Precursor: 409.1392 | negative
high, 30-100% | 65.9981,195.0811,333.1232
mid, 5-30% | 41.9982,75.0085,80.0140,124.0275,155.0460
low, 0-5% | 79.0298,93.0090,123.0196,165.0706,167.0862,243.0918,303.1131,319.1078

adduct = [M-H]-
formula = C22H22N2O6
class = Benzene and substituted derivatives / Diphenylmethanes
smiles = COc1cc(OC)nc(OC(C(=O)O)C(OC)(c2ccccc2)c2ccccc2)n1
name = Darusentan
instrument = Orbitrap ID-X
collision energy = stepped or merged NCE 15/20/60
